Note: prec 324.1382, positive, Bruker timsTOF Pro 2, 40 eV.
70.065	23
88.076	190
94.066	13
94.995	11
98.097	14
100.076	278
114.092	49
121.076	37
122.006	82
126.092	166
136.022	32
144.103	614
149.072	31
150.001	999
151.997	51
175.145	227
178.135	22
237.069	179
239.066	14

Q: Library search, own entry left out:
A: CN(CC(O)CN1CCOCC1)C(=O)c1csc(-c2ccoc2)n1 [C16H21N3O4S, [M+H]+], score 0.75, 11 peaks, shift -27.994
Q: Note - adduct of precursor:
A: [M+H]+
Q: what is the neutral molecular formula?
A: C15H21N3O3S
Q: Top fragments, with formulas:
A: 237.069 C11H13N2O2S+; 175.145 C8H19N2O2+; 150.001 C7H4NOS+; 144.103 C7H14NO2+; 126.092 C7H12NO+; 122.006 C6H4NS+; 100.076 C5H10NO+; 88.076 C4H10NO+
Q: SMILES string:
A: CN(CC(O)CN1CCOCC1)C(=O)c1cc2sccc2[nH]1
Q: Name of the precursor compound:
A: N-[2-hydroxy-3-(morpholin-4-yl)propyl]-N-methyl-4H-thieno[3,2-b]pyrrole-5-carboxamide
